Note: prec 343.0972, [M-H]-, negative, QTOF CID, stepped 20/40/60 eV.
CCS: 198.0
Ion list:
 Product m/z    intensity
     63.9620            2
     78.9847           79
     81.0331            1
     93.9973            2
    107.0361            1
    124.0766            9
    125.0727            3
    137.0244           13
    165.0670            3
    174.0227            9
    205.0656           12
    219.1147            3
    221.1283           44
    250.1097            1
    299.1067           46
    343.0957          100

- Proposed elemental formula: C14H20N2O6S
- Which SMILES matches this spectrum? Cc1oc(CN(C)C(=O)C2CCCN2S(C)(=O)=O)cc1C(=O)O
- Proper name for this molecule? 5-{[1-(1-methanesulfonylpyrrolidin-2-yl)-N-methylformamido]methyl}-2-methylfuran-3-carboxylic acid
